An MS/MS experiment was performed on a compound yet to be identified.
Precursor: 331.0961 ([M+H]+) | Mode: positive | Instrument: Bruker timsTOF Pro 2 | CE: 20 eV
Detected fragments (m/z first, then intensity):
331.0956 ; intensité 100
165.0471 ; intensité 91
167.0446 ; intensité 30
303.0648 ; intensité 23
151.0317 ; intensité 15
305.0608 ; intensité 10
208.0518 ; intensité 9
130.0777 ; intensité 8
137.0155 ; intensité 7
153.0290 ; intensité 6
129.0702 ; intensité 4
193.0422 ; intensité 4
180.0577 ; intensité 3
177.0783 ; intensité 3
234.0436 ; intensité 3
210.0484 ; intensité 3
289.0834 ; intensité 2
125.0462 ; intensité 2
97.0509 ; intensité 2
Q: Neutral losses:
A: C2H4 (ethylene) to 303.0648
Q: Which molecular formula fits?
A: C16H15ClN4O2
Q: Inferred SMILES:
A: Cc1nc(Cc2noc(C3(c4cccc(Cl)c4)CCC3)n2)no1
